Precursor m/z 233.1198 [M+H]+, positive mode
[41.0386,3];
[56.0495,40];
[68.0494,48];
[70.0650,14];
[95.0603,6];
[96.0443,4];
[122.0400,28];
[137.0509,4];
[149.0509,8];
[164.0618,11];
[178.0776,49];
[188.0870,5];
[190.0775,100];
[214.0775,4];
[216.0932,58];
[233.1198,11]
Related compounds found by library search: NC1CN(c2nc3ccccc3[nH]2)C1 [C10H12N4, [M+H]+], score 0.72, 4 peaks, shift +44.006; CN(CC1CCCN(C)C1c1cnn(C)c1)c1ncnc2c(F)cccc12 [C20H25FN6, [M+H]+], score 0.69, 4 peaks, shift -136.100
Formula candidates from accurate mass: C12H13FN4 (+0.4 ppm), C11H20O3S (-3.4 ppm), C9H14F2N4O (-4.5 ppm)
Molecular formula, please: C12H13FN4
Note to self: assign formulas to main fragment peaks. 216.0932 C12H11FN3+; 190.0775 C10H9FN3+; 178.0776 C9H9FN3+; 68.0494 C4H6N+; 56.0495 C3H6N+
Losses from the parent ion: H3N (ammonia) to 216.0932
Structure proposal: NC1CCc2nnc(-c3ccccc3F)n2C1
Which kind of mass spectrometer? Orbitrap ID-X
CE: NCE 45%
